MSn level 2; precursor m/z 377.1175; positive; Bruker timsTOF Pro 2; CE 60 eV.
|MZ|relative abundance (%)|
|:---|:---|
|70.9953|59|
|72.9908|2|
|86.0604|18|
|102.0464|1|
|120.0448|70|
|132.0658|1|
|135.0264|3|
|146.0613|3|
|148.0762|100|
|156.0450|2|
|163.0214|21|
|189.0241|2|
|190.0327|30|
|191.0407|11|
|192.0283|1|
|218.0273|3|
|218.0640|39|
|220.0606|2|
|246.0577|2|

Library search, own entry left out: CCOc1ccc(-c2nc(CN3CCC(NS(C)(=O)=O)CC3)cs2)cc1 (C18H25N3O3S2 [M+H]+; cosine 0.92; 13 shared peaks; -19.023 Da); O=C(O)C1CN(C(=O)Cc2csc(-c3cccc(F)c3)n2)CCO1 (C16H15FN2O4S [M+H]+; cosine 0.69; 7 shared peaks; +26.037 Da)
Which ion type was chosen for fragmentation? [M+H]+
Mass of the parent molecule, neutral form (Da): 376.1093
Which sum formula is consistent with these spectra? C18H20N2O5S
Q: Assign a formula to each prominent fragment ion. 218.0640 C12H12NOS+, 190.0327 C10H8NOS+, 86.0604 C4H8NO+
Interpret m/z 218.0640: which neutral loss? C6H9NO4
Functional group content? carboxylic acid, amide, benzene ring, morpholine, thiazole
Structure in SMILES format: c1cc(-c2nc(CC(=O)N3CCOC(C(=O)O)C3)cs2)ccc1OCC
Name: 4-{2-[2-(4-ethoxyphenyl)-1,3-thiazol-4-yl]acetyl}morpholine-2-carboxylic acid
